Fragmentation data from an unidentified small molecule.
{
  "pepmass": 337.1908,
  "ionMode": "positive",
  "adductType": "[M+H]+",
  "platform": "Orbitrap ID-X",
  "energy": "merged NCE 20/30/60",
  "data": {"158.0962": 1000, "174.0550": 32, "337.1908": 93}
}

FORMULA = C21H24N2O2
SMILES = c1cc(OCC)ccc1CC(=O)NCc1ccc2c(c1)cc(C)n2C
